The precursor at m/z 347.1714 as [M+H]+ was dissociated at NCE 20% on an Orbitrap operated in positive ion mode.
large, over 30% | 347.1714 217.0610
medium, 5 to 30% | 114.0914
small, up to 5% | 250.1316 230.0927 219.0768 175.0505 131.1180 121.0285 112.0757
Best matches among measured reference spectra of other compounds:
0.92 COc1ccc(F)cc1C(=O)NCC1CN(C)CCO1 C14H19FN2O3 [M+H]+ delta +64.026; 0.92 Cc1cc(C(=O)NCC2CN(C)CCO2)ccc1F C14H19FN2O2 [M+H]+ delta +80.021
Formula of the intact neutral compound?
C17H22N4O4
Any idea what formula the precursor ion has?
C17H23N4O4+
Note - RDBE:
9
2D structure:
Cc1nc(COc2ccccc2C(=O)NCC2CN(C)CCO2)no1
